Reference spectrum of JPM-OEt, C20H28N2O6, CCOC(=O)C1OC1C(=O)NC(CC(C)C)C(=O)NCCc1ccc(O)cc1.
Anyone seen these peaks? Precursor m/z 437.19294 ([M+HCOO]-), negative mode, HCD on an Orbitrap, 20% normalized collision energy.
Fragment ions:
119.04972 18% <C8H7O->; 169.09769 25% <C8H13N2O2->; 289.15448 13% <C16H21N2O3->; 317.14926 22% <C17H21N2O4->; 345.14377 37% <C18H21N2O5->; 347.19598 19% <C19H27N2O4->; 373.17511 14% <C20H25N2O5->; 391.18594 100% <C20H27N2O6->
